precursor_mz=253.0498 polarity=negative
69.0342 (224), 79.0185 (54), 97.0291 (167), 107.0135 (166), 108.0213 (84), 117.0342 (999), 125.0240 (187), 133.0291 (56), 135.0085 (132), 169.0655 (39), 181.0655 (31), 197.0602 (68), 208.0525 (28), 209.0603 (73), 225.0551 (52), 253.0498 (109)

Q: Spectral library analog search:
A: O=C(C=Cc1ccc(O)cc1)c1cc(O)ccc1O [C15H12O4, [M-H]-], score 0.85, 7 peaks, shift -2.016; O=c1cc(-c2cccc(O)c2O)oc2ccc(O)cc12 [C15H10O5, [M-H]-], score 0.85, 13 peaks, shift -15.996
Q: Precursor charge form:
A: [M-H]-
Q: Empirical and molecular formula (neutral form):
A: C15H10O4
Q: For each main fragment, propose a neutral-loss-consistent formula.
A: 225.0551 C14H9O3-, 209.0603 C14H9O2-, 133.0291 C8H5O2-, 117.0342 C8H5O-
Q: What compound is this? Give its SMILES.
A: O=c1cc(-c2ccccc2O)oc2ccc(O)cc12
Q: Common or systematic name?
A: 6,2'-Dihydroxyflavone
Q: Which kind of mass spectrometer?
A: Orbitrap ID-X
Q: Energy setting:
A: NCE 45%
